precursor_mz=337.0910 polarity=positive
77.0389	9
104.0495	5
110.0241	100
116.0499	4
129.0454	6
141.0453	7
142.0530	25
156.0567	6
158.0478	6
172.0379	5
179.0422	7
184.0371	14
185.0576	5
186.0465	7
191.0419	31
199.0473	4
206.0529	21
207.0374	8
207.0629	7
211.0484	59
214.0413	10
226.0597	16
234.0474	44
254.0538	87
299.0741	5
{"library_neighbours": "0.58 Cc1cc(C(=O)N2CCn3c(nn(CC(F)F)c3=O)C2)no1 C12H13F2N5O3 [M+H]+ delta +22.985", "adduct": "[M+H]+", "neutral_mass": "336.0834", "candidate_formulas": "C15H11F3N4O2 (+0.9 ppm), C14H18F2O5S (-1.7 ppm), C9H21FN2O6S2 (+3.6 ppm), C11H19F3O6S (-5.1 ppm), C14H21FO4S2 (-8.3 ppm); 101 CHNOPSFCl formulas within 10 ppm", "formula": "C15H11F3N4O2", "diagnostic_ions": "77.0389 = phenyl", "smiles": "Cc1cc(C(=O)Nc2cnn(-c3ccccc3)c2C(F)(F)F)no1", "instrument": "Bruker timsTOF Pro 2", "collision_energy": "40 eV", "ccs": "171.6"}
